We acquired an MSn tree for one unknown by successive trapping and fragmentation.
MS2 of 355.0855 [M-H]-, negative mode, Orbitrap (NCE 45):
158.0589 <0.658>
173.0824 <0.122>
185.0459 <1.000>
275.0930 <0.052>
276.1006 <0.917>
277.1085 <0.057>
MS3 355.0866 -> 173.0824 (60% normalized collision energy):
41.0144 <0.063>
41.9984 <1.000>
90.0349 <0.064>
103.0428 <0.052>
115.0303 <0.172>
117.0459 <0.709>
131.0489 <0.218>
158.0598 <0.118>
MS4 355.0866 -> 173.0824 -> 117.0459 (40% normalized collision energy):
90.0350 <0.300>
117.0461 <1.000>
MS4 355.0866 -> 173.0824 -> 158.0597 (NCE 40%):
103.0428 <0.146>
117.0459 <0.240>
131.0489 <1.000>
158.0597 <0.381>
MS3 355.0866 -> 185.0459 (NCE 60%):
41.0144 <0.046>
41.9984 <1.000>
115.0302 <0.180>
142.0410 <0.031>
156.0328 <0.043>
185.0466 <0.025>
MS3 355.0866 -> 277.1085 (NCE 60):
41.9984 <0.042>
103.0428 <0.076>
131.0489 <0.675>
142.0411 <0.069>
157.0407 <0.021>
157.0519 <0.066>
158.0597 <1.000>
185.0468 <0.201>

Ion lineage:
C17H15N4O3S- -(C8H10O2S)-> C9H5N4O-
C17H15N4O3S- -(CH2O2S)-> C16H13N4O-
formula: C17H16N4O3S
smiles: CS(=O)(=O)Cc1ccc(C(=O)Nc2cccc(-c3ncn[nH]3)c2)cc1
